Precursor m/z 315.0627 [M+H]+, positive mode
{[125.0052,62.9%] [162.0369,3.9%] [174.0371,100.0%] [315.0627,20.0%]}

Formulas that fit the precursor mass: C18H9F3O2 (-0.1 ppm), C16H14N2OS2 (+2.1 ppm), C10H12Cl2N8 (-2.5 ppm), C15H10F4O3 (-3.8 ppm); 41 CHNOPSFCl formulas within 5 ppm
Top-ranked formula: C16H14N2OS2
Top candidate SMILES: Cc1ccc(C(=O)NCc2cccnc2-c2ccsc2)s1
Instrument: Orbitrap ID-X
Which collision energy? NCE 30
